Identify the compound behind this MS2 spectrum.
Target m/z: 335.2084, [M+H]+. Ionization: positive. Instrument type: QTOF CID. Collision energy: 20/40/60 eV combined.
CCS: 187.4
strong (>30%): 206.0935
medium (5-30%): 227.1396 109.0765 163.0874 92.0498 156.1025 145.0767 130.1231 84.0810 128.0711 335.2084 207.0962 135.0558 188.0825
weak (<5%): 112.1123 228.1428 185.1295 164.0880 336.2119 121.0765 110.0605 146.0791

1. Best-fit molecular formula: C17H26N4O3
2. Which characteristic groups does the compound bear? amide, urea, pyridine, piperidine
3. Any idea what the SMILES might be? CCOC1CCN(C(=O)NCCC(=O)Nc2ccc(C)cn2)CC1
